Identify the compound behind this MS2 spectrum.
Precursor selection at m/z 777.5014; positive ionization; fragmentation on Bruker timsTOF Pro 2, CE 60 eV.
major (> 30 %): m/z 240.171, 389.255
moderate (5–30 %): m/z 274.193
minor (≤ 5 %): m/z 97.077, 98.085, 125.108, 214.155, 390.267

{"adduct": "[2M+H]+", "formula": "C21H32N4O3", "groups": "amide; tertiary amine; benzene ring; piperazine; morpholine", "smiles": "Cc1ccc(C)c(NC(=O)C(C)N2CCN(CC(=O)N3CCOCC3)CC2)c1"}
